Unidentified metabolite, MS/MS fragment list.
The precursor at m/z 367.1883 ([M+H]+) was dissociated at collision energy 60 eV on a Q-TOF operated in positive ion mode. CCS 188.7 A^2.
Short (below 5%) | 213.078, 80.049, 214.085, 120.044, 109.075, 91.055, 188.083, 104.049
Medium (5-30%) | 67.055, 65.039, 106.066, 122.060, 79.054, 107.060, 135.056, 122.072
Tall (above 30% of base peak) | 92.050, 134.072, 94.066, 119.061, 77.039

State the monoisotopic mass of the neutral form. 366.1804. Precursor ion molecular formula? C19H23N6O2+. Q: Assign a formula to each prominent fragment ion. 134.072 C7H8N3+, 94.066 C6H8N+, 92.050 C6H6N+. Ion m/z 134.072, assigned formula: C7H8N3+. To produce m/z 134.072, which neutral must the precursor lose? C12H15N3O2. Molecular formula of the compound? C19H22N6O2. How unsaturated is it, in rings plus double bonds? 12. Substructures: pyridine. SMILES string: Cc1ccnc(-c2noc(C3CCc4nnn(C5CCOCC5)c4C3)n2)c1. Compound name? 6-[3-(4-methylpyridin-2-yl)-1,2,4-oxadiazol-5-yl]-1-(oxan-4-yl)-4,5,6,7-tetrahydro-1H-1,2,3-benzotriazole.
